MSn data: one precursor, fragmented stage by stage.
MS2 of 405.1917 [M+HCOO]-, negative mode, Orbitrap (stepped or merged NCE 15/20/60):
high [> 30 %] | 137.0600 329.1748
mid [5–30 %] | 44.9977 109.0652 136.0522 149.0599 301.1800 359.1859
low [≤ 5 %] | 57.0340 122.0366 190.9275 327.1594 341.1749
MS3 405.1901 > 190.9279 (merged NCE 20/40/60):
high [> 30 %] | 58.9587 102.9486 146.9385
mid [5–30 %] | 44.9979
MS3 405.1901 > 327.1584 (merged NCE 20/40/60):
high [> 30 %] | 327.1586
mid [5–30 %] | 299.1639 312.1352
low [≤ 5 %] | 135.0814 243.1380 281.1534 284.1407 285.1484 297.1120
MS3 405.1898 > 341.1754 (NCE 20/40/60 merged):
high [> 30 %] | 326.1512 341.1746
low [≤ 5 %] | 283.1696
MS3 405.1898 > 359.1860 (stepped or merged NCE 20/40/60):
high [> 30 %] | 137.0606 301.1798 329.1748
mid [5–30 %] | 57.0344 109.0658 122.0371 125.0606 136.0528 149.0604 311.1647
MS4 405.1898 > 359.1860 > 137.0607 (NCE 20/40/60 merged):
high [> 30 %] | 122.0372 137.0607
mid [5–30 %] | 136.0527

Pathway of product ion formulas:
C22H29O7- -(C2H6O3)-> C20H23O4-
C22H29O7- -(CH4O3)-> C21H25O4-
C22H29O7- -(CH2O2)-> C21H27O5- -(C13H18O3)-> C8H9O2-
1. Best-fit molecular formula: C21H28O5
2. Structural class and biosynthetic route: Terpenoids; Steroids; Pregnane steroids
3. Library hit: cortisone
4. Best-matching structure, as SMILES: O=C1CC2(C)C(CCC2(O)C(=O)CO)C2CCC3=CC(=O)CCC3(C)C12
5. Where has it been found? Homo sapiens
